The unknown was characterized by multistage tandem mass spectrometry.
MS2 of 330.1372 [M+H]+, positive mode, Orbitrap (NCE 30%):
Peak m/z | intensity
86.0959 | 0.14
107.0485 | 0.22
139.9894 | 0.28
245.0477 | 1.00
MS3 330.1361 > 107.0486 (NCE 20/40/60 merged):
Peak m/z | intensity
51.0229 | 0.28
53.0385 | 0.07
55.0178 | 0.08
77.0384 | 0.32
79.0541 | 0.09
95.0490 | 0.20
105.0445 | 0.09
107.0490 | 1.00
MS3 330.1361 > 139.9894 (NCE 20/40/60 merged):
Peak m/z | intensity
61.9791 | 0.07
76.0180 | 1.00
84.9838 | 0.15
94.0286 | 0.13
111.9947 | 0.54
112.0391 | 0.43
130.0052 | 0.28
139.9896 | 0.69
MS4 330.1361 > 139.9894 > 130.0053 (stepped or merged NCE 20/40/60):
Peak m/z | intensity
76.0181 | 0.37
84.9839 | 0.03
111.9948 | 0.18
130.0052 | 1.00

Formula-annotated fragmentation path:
C18H21ClN3O+ -(C12H18N2)-> C6H3ClNO+
Which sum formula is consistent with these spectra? C18H20ClN3O
Structure, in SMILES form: O=C(Nc1ccc(CN2CCCCC2)cc1)c1cccnc1Cl
